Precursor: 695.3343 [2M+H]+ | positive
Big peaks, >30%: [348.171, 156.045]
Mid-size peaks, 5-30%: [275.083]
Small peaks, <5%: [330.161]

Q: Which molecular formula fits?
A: C21H21N3O2
Q: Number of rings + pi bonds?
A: 13
Q: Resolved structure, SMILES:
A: CCN(CC)C(=O)c1ccc(NC(=O)c2cccc3cccnc23)cc1
Q: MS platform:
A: Bruker timsTOF Pro 2
Q: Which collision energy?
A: 40 eV
Q: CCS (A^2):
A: 263.3
